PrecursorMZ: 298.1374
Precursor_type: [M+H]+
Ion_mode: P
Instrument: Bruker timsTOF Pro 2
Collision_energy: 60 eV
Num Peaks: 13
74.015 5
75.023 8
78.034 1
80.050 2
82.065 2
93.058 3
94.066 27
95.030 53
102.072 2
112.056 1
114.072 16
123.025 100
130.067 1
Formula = C14H17F2N3O2
Groups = amide, tertiary amine, benzene ring, pyrrolidine, aryl fluoride
Smiles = NC(=O)CN1CC(F)CC1CNC(=O)c1ccccc1F
Name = N-{[(2S,4S)-1-(carbamoylmethyl)-4-fluoropyrrolidin-2-yl]methyl}-2-fluorobenzamide
